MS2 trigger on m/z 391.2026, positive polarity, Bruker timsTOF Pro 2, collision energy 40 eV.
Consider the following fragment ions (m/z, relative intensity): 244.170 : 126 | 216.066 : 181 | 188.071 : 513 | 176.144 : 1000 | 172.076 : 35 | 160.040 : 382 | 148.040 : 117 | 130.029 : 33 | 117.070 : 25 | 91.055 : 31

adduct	[M+H]+
formula	C24H26N2O3
smiles	O=C(CCCN1C(=O)c2ccccc2C1=O)N1CCC(Cc2ccccc2)CC1
name	2-[4-(4-benzylpiperidin-1-yl)-4-oxobutyl]-2,3-dihydro-1H-isoindole-1,3-dione
